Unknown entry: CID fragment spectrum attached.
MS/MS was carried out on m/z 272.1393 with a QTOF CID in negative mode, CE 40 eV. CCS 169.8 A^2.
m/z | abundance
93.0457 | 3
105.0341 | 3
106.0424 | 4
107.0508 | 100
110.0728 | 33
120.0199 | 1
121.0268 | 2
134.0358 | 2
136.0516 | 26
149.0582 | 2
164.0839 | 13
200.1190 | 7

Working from [M-H]-: M = 272.1393 + 1.0073 = 273.1466 Da.
Only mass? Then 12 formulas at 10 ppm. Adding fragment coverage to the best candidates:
C8H16FN9O +1.4 ppm, 100%
C15H19N3O2 -4.2 ppm, 100%
C8H19N9S -6.7 ppm, 96%
Tie-break: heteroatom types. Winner C15H19N3O2 (-4.2 ppm, RDBE 8); runner-up C8H16FN9O needs more element kinds.
Fragment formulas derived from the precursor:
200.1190 C12H14N3-, loss of C3H4O2
164.0839 C8H10N3O-, loss of C7H8O
136.0516 C6H6N3O-, loss of C9H12O
110.0728 C5H8N3-, loss of C10H10O2
107.0508 C7H7O-, loss of C8H11N3O
106.0424 C5H4N3-, loss of C10H14O2
93.0457 C5H5N2-, loss of C10H13NO2
Cleaved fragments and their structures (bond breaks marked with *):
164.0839 *C(C)C(=O)Nc1n[nH]cc1CC
136.0516 *C(=O)Nc1n[nH]cc1CC
110.0728 *Nc1n[nH]cc1CC
107.0508 *Oc1ccc(C)cc1
Result: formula C15H19N3O2, SMILES CCc1c[nH]nc1NC(=O)C(C)Oc1ccc(C)cc1
